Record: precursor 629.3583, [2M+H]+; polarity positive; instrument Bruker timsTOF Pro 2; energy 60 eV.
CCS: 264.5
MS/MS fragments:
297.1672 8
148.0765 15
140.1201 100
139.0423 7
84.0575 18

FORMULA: C17H22N4O2
FRAGMENTS: 148.0765 C9H10NO+, 140.1201 C7H14N3+, 84.0575 C3H6N3+
RDBE: 9
SMILES: CC(C)(C)c1cc(NC(=O)CNC(=O)Cc2ccccc2)[nH]n1
